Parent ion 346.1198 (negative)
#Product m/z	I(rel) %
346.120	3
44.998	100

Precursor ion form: [M+HCOO]-. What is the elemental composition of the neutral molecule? C16H16FN3O2. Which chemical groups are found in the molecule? aniline nitrogen; nitrile; benzene ring; pyridine; morpholine; aryl fluoride. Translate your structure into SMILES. CCn1cc(C#N)c(=O)c2cc(F)c(N3CCOCC3)cc21. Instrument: Orbitrap ID-X. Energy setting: NCE 15.
